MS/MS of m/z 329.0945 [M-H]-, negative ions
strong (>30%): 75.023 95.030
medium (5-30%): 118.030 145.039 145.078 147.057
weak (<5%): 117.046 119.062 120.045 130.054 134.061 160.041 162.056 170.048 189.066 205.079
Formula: C17H15FN2O4
Fragments: 118.030 C7H4NO-, 95.030 C6H4F-, 75.023 C6H3-
Rdbe: 11
Smiles: O=C(O)CC(=O)NCc1cccc(NC(=O)c2cccc(F)c2)c1
Name: 2-({[3-(3-fluorobenzamido)phenyl]methyl}carbamoyl)acetic acid
Instrument: Bruker timsTOF Pro 2
Collision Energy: 60 eV
Ccs: 259.1
